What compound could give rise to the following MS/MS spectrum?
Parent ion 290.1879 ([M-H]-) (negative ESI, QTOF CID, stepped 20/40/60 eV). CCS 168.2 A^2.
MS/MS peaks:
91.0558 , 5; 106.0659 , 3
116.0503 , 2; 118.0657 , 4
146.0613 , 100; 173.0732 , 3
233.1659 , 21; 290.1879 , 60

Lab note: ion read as [M-H]-, so M = 290.1879 + 1.0073 = 291.1952 Da.
At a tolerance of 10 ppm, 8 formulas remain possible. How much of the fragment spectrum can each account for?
C9H25N9S -0.6 ppm, 23%
C16H25N3O2 +1.7 ppm, 100%
C11H26ClN7 +4.7 ppm, 89%
best_formula=C16H25N3O2 ppm_error=+1.7 rdbe=6
Explaining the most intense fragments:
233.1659 C14H21N2O-, loss of C2H3NO
146.0613 C9H8NO-, loss of C7H16N2O
118.0657 C8H8N-, loss of C8H16N2O2
91.0558 C7H7-, loss of C9H17N3O2
Product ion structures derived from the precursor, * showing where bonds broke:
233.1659 *c1c(C)cccc1NCC(=O)NC(C)(C)CC
146.0613 *c1cccc(C)c1C(=O)NC
118.0657 *CNc1cccc(C)c1*
91.0558 *c1cccc(C)c1*
Spectrum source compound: CCC(C)(C)NC(=O)CNc1cccc(C)c1C(=O)NC, C16H25N3O2.
